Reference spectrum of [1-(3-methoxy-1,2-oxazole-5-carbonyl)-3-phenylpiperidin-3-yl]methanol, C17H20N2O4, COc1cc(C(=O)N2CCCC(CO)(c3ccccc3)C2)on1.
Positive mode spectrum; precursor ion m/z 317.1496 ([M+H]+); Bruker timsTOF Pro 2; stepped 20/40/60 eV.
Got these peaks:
91.055 100
115.055 3
126.019 12
128.063 5
129.071 12
143.046 3
155.046 3
157.102 12
172.113 2
173.120 4
299.140 57
317.150 7
CCS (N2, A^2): 171.9
